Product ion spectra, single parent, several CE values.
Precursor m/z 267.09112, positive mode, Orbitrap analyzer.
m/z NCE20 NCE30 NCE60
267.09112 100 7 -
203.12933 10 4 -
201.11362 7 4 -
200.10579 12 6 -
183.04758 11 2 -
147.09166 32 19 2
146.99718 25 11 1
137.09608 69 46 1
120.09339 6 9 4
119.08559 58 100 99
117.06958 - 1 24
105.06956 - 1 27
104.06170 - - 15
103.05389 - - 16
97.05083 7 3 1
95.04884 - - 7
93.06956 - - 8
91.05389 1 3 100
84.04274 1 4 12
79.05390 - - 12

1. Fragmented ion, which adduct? [M+H]+
2. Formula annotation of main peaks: 183.04758 C9H11O2S+; 146.99718 C2H3N4O2S+; 119.08559 C9H11+; 117.06958 C9H9+; 105.06956 C8H9+; 104.06170 C8H8+; 103.05389 C8H7+; 84.04274 C2H4N4+
3. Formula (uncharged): C11H14N4O2S
4. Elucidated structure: n1cn[nH]c1NS(=O)(=O)c1c(C)cc(C)cc1C
